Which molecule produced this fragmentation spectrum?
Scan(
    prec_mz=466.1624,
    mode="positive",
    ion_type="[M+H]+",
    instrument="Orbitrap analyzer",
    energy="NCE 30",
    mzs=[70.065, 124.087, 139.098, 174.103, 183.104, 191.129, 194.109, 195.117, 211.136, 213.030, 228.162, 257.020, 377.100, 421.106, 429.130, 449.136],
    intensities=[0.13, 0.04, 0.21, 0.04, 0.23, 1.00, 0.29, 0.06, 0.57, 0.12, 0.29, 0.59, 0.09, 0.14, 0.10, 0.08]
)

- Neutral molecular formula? C20H22F3N7OS
- Write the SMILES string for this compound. Cn1ncc(NC(=O)c2nc(-c3c(F)cccc3F)sc2N)c1N1CCC(N)C(F)CC1
